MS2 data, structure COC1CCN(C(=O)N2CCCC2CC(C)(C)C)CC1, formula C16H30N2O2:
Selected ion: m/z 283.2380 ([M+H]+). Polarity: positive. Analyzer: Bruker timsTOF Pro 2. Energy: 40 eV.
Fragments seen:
168.139 100 C10H18NO+
151.112 14 C10H15O+
126.092 33 C7H12NO+
112.076 28 C6H10NO+
98.097 15 C6H12N+
98.061 14 C5H8NO+
84.082 18 C5H10N+
83.086 16 C6H11+
Ion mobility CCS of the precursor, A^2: 167.3
